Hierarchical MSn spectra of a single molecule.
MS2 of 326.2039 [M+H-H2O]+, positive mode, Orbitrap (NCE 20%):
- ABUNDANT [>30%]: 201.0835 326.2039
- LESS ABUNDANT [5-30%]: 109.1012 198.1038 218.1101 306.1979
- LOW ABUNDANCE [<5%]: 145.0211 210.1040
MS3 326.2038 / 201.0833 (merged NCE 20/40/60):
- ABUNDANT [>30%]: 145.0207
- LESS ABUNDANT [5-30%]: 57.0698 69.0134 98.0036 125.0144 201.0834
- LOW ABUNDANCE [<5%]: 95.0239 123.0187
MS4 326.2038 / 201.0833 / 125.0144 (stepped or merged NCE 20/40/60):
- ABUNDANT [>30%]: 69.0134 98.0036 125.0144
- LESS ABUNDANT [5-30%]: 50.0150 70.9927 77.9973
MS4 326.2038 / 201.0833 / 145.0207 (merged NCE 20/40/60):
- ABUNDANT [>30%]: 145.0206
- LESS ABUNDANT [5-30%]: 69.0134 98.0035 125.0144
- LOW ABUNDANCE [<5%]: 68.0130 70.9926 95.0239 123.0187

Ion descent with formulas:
C17H26F2N3O+, minus C8H15N gives C9H11F2N2O+, minus C4H9F gives C5H2FN2O+
C17H26F2N3O+, minus C8H15N gives C9H11F2N2O+, minus C4H8 gives C5H3F2N2O+
Question: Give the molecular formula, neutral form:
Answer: C17H27F2N3O2
Question: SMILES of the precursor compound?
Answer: CC(C)Cn1ncc(C(=O)NCC2(O)CCCCCC2)c1C(F)F
